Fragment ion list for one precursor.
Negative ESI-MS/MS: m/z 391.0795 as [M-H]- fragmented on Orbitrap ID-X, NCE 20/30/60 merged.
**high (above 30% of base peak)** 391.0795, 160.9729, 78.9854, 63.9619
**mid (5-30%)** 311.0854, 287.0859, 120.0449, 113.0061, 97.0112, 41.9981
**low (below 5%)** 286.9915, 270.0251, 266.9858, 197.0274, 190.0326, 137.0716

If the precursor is [M-H]-, then M = 391.0795 + 1.0073 = 392.0868 Da.
Accurate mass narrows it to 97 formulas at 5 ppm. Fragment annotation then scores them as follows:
C12H19F3N2O7S +0.7 ppm, 95%
C18H20N2O4S2 +0.8 ppm, 96%
C15H21FN2O5S2 -2.1 ppm, 96%
Coverage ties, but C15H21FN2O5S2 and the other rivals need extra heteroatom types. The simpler C18H20N2O4S2 is right (+0.8 ppm; RDBE 10).
Fragment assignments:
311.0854 C17H15N2O2S-, loss of CH4O2S
287.0859 C15H15N2O2S-, loss of C3H4O2S
270.0251 C11H12NO3S2-, loss of C7H7NO
160.9729 C5H5O2S2-, loss of C13H14N2O2
120.0449 C7H6NO-, loss of C11H13NO3S2
113.0061 C5H5OS-, loss of C13H14N2O3S
78.9854 CH3O2S-, loss of C17H16N2O2S
63.9619 O2S-, loss of C18H19N2O2S
41.9981 CNO-, loss of C17H19NO3S2; cyanate
Result: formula C18H20N2O4S2, SMILES CS(=O)(=O)c1csc(C(=O)N2CCC(NC(=O)c3ccccc3)CC2)c1
